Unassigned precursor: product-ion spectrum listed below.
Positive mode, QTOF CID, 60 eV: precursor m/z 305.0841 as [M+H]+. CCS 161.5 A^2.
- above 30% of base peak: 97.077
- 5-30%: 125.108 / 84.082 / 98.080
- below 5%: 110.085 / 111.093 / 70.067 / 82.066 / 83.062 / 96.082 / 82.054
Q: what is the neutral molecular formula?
C11H17ClN4O2S
Give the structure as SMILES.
Cn1ncc(Cl)c1S(=O)(=O)N1CCN(C2CC2)CC1
